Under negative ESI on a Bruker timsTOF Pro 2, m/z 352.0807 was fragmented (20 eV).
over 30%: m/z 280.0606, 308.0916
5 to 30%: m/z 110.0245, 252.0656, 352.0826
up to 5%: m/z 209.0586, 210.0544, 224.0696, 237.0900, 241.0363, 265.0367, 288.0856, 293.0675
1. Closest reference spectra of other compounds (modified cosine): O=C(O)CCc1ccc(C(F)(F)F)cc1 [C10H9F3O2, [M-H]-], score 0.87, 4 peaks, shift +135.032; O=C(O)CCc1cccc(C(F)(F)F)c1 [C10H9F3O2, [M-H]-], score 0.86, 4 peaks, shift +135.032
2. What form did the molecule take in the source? [M-H]-
3. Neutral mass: 353.0875
4. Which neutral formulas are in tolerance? C17H14F3NO4 (+1.4 ppm), C15H11N7O4 (+2.1 ppm), C9H15F4N3O7 (+9.5 ppm), C8H18ClF2N5O6 (-9.6 ppm); 98 CHNOPSFCl formulas within 10 ppm
5. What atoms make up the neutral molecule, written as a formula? C17H14F3NO4
6. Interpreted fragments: 308.0916 C16H13F3NO2-, 252.0656 C15H10NO3-, 110.0245 C5H4NO2-
7. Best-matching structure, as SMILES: O=C(O)c1coc(C(=O)NC2(c3cccc(C(F)(F)F)c3)CCC2)c1
